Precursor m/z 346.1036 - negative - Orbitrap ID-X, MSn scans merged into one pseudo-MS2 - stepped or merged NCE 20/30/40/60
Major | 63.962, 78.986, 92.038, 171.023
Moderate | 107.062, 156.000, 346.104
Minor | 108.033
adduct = [M-H]-
formula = C14H19F2N3O3S
fragments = 171.023 C6H7N2O2S-; 156.000 C5H4N2O2S-; 107.062 C6H7N2-; 92.038 C5H4N2-; 78.986 CH3O2S-; 63.962 O2S-
rdbe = 6
groups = sulfone, urea, pyridine
smiles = CS(=O)(=O)c1ccnc(NC(=O)NCCC2CCC(F)(F)C2)c1
